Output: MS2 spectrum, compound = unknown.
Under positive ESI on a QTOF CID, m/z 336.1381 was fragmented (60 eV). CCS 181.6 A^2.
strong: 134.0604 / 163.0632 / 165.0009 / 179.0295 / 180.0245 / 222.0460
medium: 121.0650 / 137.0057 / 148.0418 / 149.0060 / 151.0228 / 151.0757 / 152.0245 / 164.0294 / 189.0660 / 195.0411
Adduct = [M+H]+
Neutral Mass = 335.1304
Precursor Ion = C16H22N3O3S+
Fragments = 222.0460 C10H10N2O2S+, 180.0245 C7H6N3OS+, 179.0295 C8H7N2OS+, 164.0294 C7H6N3S+, 121.0650 C8H9O+
Formula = C16H21N3O3S
Rdbe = 8
Groups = methoxy, urea, benzene ring, thiazole
Name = 3-tert-butyl-1-[4-(2,4-dimethoxyphenyl)-1,3-thiazol-2-yl]urea
Smiles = COc1ccc(-c2csc(NC(=O)NC(C)(C)C)n2)c(OC)c1
